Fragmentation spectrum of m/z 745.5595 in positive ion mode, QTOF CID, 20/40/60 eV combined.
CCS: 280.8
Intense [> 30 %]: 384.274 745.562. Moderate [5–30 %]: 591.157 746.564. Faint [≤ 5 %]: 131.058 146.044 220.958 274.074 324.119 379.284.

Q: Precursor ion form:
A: [2M+Na]+
Q: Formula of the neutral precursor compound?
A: C20H35N5O
Q: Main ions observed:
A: 384.274 C20H35N5NaO+, 131.058 C6H8N2Na+
Q: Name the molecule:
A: 3-[(4-methylpiperidin-1-yl)methyl]-N-[1-(2-methylpropyl)-1H-pyrazol-4-yl]piperidine-1-carboxamide
Q: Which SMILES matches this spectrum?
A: CC(C)Cn1cc(NC(=O)N2CCCC(CN3CCC(C)CC3)C2)cn1
